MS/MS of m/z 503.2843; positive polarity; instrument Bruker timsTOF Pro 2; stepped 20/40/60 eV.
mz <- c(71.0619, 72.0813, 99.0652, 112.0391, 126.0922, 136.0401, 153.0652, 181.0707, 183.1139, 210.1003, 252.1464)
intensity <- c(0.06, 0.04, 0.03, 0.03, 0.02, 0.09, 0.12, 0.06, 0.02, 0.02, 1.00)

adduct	[2M+H]+
formula	C11H17N5O2
precursor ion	C22H35N10O4+
smiles	CC(C)N1CC(C(=O)NCc2c[nH]nn2)CC1=O
